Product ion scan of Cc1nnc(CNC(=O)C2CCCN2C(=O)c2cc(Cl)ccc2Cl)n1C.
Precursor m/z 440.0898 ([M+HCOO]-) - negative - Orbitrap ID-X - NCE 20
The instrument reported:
- Abundant (above 30% of base peak): 248.1147, 394.0842
- Less abundant (5-30%): 44.9977, 144.9610, 220.0832
